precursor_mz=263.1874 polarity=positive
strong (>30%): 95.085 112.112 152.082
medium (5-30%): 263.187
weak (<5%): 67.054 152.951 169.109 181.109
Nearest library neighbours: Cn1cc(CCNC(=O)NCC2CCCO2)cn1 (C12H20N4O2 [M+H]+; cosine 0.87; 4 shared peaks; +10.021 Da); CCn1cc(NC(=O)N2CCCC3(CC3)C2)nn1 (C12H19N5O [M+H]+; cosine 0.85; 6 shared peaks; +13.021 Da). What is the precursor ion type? [M+H-H2O]+. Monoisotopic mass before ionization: 280.1899. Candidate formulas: C11H25FN4O3 (-1.4 ppm), C14H24N4O2 (+2.7 ppm), C12H29N2O3P (-3.2 ppm), C13H29ClN2O2 (-3.8 ppm). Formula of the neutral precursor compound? C14H24N4O2. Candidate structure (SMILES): CCc1nn(C)cc1NC(=O)NCC1(O)CCCCC1. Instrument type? Orbitrap ID-X. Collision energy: 30% (normalized).
